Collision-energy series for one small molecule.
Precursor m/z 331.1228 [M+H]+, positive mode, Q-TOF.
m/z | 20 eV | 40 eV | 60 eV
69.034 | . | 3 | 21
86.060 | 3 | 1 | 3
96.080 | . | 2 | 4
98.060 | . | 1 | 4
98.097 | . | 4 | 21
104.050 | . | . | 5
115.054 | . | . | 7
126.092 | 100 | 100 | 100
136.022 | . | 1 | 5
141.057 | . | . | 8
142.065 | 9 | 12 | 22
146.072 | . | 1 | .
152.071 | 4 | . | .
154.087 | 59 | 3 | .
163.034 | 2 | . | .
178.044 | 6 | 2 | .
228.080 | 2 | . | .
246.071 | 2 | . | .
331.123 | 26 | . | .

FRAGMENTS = 154.087 C8H12NO2+, 126.092 C7H12NO+, 98.097 C6H12N+, 69.034 C4H5O+
FORMULA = C16H18N4O2S
SMILES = CCC(C(=O)Nc1nc(-c2ccccc2)ns1)N1CCCC1=O
NAME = 2-(2-oxopyrrolidin-1-yl)-N-(3-phenyl-1,2,4-thiadiazol-5-yl)butanamide
